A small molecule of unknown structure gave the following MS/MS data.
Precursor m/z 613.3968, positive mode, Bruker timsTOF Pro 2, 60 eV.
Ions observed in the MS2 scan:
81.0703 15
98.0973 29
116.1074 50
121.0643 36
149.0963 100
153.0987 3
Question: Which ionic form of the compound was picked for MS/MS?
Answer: [2M+H]+
Question: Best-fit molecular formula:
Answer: C17H26N2O3
Question: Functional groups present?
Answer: alcohol, urea, benzene ring
Question: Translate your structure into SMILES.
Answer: CCOc1ccc(CNC(=O)NCC2CCCC2O)cc1C
Question: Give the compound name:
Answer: 1-[(4-ethoxy-3-methylphenyl)methyl]-3-[(2-hydroxycyclopentyl)methyl]urea
